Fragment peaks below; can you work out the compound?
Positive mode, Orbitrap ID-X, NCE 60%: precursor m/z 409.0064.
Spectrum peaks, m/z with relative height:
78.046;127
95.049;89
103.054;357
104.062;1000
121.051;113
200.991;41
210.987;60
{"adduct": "[M+H]+", "formula": "C14H13BrN6O2S", "smiles": "c1(Br)ccc(S(=O)(=O)Nc2ncnn2-c2ncccn2)cc1CC"}
